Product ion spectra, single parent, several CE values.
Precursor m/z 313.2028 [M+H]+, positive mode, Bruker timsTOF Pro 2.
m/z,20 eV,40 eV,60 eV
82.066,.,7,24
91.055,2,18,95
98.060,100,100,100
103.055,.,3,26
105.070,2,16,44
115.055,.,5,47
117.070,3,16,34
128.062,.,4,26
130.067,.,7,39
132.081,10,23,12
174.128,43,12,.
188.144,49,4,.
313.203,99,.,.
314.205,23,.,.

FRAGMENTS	188.144 C13H18N+; 174.128 C12H16N+; 132.081 C9H10N+; 130.067 C9H8N+; 128.062 C10H8+; 117.070 C9H9+; 115.055 C9H7+; 105.070 C8H9+
FORMULA	C18H24N4O
SMILES	C1(c2ccccc2)CN(C(=O)c2nnn(C)c2C)CCC1(C)C
